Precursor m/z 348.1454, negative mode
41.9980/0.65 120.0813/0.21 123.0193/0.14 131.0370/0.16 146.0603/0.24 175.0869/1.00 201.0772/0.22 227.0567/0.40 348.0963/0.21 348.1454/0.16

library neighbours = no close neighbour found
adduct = [M-H]-
formula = C19H19N5O2
fragments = 227.0567 C11H7N4O2-; 201.0772 C10H9N4O-; 175.0869 C10H11N2O-; 146.0603 C9H8NO-; 41.9980 CNO-
diagnostic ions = 41.9980 = cyanate
smiles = Cc1ccc(NC(=O)N2CC(c3nc(-c4cccnc4)no3)C2)cc1C
instrument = Orbitrap ID-X
collision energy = merged NCE 15/20/60
